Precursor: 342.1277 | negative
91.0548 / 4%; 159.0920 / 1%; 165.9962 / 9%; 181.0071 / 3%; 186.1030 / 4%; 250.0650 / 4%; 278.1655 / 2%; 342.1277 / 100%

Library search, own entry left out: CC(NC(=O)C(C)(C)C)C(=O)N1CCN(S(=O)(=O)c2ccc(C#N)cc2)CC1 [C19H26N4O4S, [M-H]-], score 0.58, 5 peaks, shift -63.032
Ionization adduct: [M-H]-
Which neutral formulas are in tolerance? C10H25N5O4S2 (+0.5 ppm), C18H21N3O2S (-1.4 ppm), C16H15F2N7 (-2.1 ppm), C11H21N9S2 (-3.4 ppm), C12H27Cl2N5S (-4.2 ppm); 28 CHNOPSFCl formulas within 5 ppm
MolecularFormula: C18H21N3O2S
Best-matching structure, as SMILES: c1cccc(CC(CN(C)C)NS(=O)(=O)c2ccc(C#N)cc2)c1
Instrument: Orbitrap ID-X
CE: NCE 20
